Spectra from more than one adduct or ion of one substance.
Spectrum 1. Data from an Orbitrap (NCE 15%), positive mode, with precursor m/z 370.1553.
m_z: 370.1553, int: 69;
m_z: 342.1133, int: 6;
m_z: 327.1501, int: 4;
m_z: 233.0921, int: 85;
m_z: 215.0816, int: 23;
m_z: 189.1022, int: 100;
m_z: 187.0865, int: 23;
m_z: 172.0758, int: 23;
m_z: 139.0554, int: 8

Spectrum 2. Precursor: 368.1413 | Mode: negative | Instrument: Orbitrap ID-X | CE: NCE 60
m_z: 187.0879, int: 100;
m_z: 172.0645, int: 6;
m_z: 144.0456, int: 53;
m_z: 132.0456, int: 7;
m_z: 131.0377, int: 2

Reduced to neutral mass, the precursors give 369.1480 from 370.1553 as [M+H]+, 369.1486 from 368.1413 as [M-H]-.
Q: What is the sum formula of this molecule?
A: C20H20FN3O3
Q: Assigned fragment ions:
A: from the [M+H]+ precursor, 233.0921 C12H13N2O3+, 215.0816 C12H11N2O2+, 189.1022 C11H13N2O+, 187.0865 C11H11N2O+, 172.0758 C11H10NO+
Q: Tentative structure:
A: COc1cc(F)cc(CNC(=O)N2CCC3(C2)C(=O)Nc2ccccc23)c1
